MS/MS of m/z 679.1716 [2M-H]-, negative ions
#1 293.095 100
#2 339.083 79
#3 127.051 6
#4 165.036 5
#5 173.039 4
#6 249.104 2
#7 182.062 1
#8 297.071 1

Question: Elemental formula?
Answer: C15H17FN2O4S
Question: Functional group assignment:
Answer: carboxylic acid; amide; thioether; benzene ring; aryl fluoride
Question: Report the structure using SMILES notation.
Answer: CC(=O)N1CSCC1C(=O)NC(CC(=O)O)c1ccc(F)cc1
Question: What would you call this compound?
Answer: 3-[(3-acetyl-1,3-thiazolidin-4-yl)formamido]-3-(4-fluorophenyl)propanoic acid
Question: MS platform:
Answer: Bruker timsTOF Pro 2
Question: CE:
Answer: 40 eV
Question: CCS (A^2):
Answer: 257.5
